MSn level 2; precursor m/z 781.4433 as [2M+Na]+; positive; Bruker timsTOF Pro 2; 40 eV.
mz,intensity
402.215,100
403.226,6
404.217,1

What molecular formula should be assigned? C23H29N3O2
double_bond_equivalents: 11
